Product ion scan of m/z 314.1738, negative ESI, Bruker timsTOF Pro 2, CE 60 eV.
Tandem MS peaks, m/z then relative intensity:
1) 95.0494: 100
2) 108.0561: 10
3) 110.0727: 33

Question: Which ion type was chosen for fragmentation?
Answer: [M-H]-
Question: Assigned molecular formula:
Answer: C15H21N7O
Question: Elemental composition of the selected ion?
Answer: C15H20N7O-
Question: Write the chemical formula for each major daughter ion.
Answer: 110.0727 C5H8N3-, 108.0561 C5H6N3-, 95.0494 C6H7O-
Question: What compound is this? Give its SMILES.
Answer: Cc1cc(NC(=O)NC2CCN(c3ncccn3)CC2)n(C)n1
Question: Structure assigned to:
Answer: 3-(1,3-dimethyl-1H-pyrazol-5-yl)-1-[1-(pyrimidin-2-yl)piperidin-4-yl]urea
